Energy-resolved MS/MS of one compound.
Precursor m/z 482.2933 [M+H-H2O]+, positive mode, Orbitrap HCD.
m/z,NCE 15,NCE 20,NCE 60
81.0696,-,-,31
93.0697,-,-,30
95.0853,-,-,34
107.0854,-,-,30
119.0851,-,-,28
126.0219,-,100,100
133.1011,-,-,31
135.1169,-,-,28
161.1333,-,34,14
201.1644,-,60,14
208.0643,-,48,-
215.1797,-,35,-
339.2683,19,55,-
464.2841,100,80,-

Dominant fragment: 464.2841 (C26H42NO4S+) at low energy, 126.0219 (C2H8NO3S+) at high energy.
fragments	464.2841 C26H42NO4S+, 339.2683 C24H35O+, 215.1797 C16H23+, 208.0643 C7H14NO4S+, 201.1644 C15H21+, 161.1333 C12H17+, 135.1169 C10H15+, 133.1011 C10H13+
formula	C26H45NO6S
class	Steroids and steroid derivatives / Bile acids, alcohols and derivatives
smiles	CC(CCC(=O)NCCS(=O)(=O)O)C1CCC2C3C(O)CC4CC(O)CCC4(C)C3CCC12C
